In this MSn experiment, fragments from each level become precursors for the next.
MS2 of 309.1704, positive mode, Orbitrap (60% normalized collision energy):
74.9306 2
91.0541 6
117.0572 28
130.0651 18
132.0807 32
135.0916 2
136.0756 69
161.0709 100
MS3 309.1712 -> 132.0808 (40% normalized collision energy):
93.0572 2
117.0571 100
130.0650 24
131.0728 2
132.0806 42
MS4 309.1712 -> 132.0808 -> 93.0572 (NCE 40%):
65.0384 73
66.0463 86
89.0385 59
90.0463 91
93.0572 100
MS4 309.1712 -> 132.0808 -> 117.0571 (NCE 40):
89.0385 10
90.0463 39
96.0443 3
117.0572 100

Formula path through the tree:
C18H21N4O+ -(C9H11N3O)-> C9H10N+ -(C3H3)-> C6H7N+
C18H21N4O+ -(C9H11N3O)-> C9H10N+ -(CH3)-> C8H7N+
PRECURSOR_TYPE: [M+H]+
What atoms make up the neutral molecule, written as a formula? C18H20N4O
Propose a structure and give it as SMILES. O=C(Nc1ccc2c(n1)CCC2)NC(c1ccccn1)C1CC1
